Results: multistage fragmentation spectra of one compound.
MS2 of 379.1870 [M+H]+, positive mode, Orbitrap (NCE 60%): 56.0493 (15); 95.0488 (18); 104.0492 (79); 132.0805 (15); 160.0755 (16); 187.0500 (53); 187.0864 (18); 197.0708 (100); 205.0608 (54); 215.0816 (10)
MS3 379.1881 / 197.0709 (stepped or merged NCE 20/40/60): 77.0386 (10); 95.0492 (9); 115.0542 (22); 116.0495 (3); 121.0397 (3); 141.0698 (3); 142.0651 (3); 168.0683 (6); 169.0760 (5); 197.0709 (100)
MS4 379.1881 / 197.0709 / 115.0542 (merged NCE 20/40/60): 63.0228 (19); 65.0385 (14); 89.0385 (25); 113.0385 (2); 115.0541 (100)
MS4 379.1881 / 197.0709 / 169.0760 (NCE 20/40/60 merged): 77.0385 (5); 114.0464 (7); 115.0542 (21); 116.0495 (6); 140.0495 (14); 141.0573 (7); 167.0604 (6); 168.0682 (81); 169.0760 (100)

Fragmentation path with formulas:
C20H23N6O2+, minus C8H14N4O gives C12H9N2O+, minus CO gives C11H9N2+
FORMULA	C20H22N6O2
SMILES	CCOc1cn(-c2ccccc2)nc1C(=O)N1CCN(c2ncccn2)CC1
